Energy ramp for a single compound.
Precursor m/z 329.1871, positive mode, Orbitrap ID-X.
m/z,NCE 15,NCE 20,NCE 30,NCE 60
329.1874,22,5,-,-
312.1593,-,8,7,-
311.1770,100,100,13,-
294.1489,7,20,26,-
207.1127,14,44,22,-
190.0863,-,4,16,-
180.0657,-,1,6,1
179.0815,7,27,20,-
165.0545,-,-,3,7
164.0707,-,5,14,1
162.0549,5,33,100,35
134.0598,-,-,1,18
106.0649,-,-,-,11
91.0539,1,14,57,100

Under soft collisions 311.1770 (C19H23N2O2+) leads; under hard collisions 91.0539 (C7H7+) leads.
adduct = [M+H]+
formula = C19H24N2O3
class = Benzoic acids and derivatives
smiles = CC(CCc1ccccc1)NCC(O)c1ccc(O)c(C(N)=O)c1
name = labetalol
